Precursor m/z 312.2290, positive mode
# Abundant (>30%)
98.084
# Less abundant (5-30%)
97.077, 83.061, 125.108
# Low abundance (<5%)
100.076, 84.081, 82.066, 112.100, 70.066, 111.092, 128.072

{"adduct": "[M+H]+", "formula": "C16H29N3O3", "groups": "carboxylic acid, amide, tertiary amine, piperazine", "name": "2-(4-{[(3-methylcyclohexyl)carbamoyl]methyl}piperazin-1-yl)propanoic acid", "smiles": "CC1CCCC(NC(=O)CN2CCN(C(C)C(=O)O)CC2)C1", "instrument": "Bruker timsTOF Pro 2", "collision_energy": "60 eV", "ccs": "184.0"}
